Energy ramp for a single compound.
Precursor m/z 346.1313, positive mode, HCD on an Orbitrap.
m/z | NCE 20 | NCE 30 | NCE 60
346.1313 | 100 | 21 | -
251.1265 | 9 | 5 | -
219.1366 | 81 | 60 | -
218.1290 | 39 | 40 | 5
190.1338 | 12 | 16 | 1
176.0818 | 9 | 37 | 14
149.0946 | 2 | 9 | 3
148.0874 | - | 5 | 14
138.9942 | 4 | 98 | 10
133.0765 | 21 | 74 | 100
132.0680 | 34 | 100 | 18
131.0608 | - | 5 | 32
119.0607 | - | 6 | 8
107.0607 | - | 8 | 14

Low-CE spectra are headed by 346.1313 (C18H21ClN3O2+); high-CE spectra are headed by 133.0765 (C8H9N2+).
1. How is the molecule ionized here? [M+H]+
2. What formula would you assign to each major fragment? 218.1290 C12H16N3O+, 190.1338 C11H16N3+, 176.0818 C9H10N3O+, 148.0874 C8H10N3+, 133.0765 C8H9N2+, 132.0680 C8H8N2+, 131.0608 C8H7N2+, 107.0607 C6H7N2+
3. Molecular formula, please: C18H20ClN3O2
4. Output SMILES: CC(C)(Oc1ccc(Cl)cc1)C(=O)NC1CN(c2ccccn2)C1
